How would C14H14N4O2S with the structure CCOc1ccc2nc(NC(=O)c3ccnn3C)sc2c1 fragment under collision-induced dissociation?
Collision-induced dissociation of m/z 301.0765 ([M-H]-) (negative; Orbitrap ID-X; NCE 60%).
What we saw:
41.998,3 57.975,13 120.998,39 135.985,19 148.993,24 150.001,3 162.996,100 164.004,4 164.988,7 174.996,7 190.991,37 201.012,3 202.020,3 228.023,11 271.028,4 272.036,64
